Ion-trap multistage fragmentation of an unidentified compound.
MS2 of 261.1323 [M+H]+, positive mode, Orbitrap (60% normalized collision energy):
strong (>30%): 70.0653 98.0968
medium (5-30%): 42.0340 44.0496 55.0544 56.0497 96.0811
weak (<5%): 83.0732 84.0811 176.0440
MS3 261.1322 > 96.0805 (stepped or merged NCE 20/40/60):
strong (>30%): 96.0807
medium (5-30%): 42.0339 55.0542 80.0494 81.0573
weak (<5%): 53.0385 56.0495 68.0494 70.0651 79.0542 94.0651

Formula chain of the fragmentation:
C11H16F3N4+ -(C5H6F3N3)-> C6H10N+
formula	C11H15F3N4
smiles	CN1CCCC1CNc1nccc(C(F)(F)F)n1
